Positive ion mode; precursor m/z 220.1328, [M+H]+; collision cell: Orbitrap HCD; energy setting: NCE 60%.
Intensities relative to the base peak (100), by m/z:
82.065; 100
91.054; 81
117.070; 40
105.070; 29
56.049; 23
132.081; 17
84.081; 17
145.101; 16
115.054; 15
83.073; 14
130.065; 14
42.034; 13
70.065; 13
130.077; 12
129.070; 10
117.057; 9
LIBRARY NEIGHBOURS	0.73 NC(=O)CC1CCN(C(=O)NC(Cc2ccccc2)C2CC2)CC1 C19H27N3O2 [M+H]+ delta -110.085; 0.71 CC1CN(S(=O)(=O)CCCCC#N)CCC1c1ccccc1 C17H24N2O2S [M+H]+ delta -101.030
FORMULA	C13H17NO2
DIAGNOSTIC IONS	91.054 = benzyl/tropylium; 84.081 = tetrahydropyridinium (piperidine type)
GROUPS	carboxylic acid; secondary amine; benzene ring; piperidine
SMILES	O=C(O)C(c1ccccc1)C1CCNCC1
NAME	a-Phenyl-4-piperidineacetic acid
